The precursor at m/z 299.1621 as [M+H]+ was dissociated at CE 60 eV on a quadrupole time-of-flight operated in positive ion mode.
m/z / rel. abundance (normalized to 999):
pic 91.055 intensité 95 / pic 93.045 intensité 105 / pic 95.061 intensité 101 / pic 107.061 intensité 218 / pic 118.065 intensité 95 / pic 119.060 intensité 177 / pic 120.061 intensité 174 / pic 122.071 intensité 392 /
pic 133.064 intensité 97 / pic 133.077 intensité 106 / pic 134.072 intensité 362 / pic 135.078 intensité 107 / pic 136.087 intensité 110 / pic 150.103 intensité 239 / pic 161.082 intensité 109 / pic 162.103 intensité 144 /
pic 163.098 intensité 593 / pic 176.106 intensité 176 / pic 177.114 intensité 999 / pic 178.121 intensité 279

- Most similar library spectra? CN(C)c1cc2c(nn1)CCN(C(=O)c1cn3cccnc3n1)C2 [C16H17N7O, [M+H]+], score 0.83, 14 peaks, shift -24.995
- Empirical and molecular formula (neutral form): C15H18N6O
- SMILES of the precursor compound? n1c(C(=O)N2CCc3nnc(N(C)C)cc3C2)ccnc1C
